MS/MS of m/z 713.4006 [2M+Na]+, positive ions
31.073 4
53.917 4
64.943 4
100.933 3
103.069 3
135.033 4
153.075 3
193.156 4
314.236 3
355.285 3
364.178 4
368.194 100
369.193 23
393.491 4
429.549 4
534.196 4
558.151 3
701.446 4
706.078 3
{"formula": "C19H27N3O3", "name": "N-{1-[4-(azepan-1-yl)benzoyl]azetidin-3-yl}-2-methoxyacetamide", "smiles": "c1(N2CCCCCC2)ccc(C(=O)N2CC(NC(=O)COC)C2)cc1", "instrument": "Bruker timsTOF Pro 2", "collision_energy": "60 eV", "ccs": "279.3"}
